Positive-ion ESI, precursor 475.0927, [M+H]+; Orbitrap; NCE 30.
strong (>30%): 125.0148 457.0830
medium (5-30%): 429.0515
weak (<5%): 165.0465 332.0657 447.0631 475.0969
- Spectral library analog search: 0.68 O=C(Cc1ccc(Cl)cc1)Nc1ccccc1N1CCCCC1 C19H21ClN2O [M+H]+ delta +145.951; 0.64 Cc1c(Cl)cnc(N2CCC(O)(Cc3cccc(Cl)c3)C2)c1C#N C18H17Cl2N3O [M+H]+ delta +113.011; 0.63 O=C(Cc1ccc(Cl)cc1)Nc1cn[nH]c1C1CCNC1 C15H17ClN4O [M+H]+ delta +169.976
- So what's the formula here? C22H20Cl2N4O4
- Determine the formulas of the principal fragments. 457.0830 C22H19Cl2N4O3+; 429.0515 C20H15Cl2N4O3+; 125.0148 C7H6Cl+
- Structure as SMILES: Cn1c(=O)n(CCCO)c(=O)c2c1nc(Oc1cccc(Cl)c1)n2Cc1ccc(Cl)cc1
